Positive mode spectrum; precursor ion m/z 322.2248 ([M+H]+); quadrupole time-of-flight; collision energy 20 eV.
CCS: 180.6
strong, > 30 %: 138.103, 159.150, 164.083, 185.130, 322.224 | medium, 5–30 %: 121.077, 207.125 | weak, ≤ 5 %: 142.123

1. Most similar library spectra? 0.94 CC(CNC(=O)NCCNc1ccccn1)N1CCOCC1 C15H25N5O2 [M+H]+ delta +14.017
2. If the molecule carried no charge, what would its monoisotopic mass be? 321.2165
3. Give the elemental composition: C16H27N5O2
4. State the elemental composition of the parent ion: C16H28N5O2+
5. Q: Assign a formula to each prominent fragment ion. 185.130 C9H17N2O2+; 164.083 C8H10N3O+; 138.103 C7H12N3+
6. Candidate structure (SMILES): CC1CN(CCNC(=O)NCCNc2ccccn2)CC(C)O1
